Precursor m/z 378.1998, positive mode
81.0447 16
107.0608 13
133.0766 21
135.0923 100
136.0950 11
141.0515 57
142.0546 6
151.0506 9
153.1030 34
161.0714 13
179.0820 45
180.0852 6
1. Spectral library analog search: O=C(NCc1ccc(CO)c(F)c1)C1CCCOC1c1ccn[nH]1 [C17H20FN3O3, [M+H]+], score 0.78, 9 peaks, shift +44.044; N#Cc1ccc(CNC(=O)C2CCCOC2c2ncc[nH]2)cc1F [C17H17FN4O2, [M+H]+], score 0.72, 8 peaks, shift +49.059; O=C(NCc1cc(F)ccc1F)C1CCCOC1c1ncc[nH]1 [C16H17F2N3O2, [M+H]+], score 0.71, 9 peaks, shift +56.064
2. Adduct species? [M+H]+
3. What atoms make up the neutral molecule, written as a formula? C20H25F2N3O2
4. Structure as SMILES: CC(NC(=O)C1CCCOC1c1ccnn1C(C)C)c1ccc(F)cc1F
5. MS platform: Bruker timsTOF Pro 2
6. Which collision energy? 40 eV
7. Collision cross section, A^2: 189.7
